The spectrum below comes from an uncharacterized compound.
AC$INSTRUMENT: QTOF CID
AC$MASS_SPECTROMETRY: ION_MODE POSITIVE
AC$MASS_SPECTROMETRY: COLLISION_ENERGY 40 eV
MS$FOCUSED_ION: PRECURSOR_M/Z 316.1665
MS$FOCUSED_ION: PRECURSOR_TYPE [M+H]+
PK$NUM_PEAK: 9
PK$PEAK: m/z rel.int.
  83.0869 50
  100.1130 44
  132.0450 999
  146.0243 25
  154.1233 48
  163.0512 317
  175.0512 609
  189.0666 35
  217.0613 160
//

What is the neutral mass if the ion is [M+H]+? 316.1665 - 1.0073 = 315.1592 Da.
Candidate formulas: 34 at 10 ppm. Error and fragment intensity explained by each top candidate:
C10H21N9OS +0.8 ppm, 88%
C17H21N3O3 +3.0 ppm, 98%
C12H22ClN7O +5.7 ppm, 54%
C11H22N7O2P +6.2 ppm, 69%
C10H18FN9O2 +7.9 ppm, 62%
Best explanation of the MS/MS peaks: C17H21N3O3 (+3.0 ppm, RDBE 9).
Explaining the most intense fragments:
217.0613 C11H9N2O3+, loss of C6H13N
175.0512 C9H7N2O2+, loss of C8H15NO
163.0512 C8H7N2O2+, loss of C9H15NO
154.1233 C9H16NO+, loss of C8H6N2O2
83.0869 C6H11+, loss of C11H11N3O3
Assigned: 1-[3-(2,2-dimethylpyrrolidin-1-yl)-3-oxopropyl]-1,2,3,4-tetrahydroquinazoline-2,4-dione / C17H21N3O3 / CC1(C)CCCN1C(=O)CCn1c(=O)[nH]c(=O)c2ccccc21
